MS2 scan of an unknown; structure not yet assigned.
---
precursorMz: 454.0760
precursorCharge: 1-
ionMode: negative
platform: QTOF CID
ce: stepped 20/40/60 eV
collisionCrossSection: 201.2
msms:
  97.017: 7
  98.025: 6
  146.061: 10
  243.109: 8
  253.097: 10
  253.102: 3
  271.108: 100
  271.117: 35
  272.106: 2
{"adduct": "[M-H]-", "neutral_mass": "455.0845", "precursor_ion": "C22H21BrN3O3-", "fragments": "271.108 C15H15N2O3-, 253.097 C15H13N2O2-, 146.061 C9H8NO-, 98.025 C4H4NO2-, 97.017 C4H3NO2-", "formula": "C22H22BrN3O3", "rdbe": "13", "groups": "amide; lactam; benzene ring; aryl bromide", "smiles": "CC(NC(=O)C1CC(=O)N(c2ccccc2Br)C1)c1ccc2c(c1)CCC(=O)N2"}
